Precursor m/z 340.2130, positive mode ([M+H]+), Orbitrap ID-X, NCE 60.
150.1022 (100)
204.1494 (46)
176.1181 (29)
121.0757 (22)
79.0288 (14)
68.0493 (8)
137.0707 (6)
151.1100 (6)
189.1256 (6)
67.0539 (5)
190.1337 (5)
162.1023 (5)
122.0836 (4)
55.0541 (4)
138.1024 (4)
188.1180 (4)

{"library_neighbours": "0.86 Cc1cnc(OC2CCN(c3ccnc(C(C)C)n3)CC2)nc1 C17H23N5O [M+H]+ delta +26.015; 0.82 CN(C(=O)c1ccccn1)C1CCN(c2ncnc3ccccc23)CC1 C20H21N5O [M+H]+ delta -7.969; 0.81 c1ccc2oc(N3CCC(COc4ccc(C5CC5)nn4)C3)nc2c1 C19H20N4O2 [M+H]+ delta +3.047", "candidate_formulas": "C19H25N5O (-0.6 ppm), C14H25F4N5 (+3.3 ppm), C16H31F2NO2S (+4.0 ppm); 10 CHNOPSFCl formulas within 5 ppm", "formula": "C19H25N5O", "fragments": "204.1494 C12H18N3+, 176.1181 C10H14N3+, 151.1100 C8H13N3+, 150.1022 C8H12N3+, 137.0707 C7H9N2O+, 121.0757 C7H9N2+, 79.0288 C4H3N2+, 68.0493 C4H6N+", "rdbe": "10", "smiles": "CC(C)c1nccc(N2CCC(COc3ccc(C4CC4)nn3)C2)n1"}
